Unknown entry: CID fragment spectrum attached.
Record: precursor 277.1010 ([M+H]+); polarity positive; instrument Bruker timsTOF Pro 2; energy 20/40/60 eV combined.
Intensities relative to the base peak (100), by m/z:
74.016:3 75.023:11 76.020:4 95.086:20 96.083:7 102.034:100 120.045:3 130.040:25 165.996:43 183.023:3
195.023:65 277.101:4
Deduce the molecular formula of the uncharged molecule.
C14H16N2O2S
What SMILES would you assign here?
CC1=C(C)CN(S(=O)(=O)c2ccccc2C#N)CC1
